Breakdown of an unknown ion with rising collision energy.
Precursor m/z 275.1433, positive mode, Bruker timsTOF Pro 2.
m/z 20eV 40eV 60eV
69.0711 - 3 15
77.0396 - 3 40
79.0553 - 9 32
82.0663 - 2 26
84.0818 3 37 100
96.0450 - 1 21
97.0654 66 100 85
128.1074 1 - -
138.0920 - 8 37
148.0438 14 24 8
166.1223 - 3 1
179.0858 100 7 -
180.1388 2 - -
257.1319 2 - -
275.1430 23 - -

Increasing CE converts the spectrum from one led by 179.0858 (C6H15N2O2S+) to one led by 84.0818 (C5H10N+).
Anyone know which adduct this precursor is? [M+H]+
Empirical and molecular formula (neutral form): C12H22N2O3S
Proposed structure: CNS(=O)(=O)C1CCN(C(=O)C2CC2(C)C)CC1
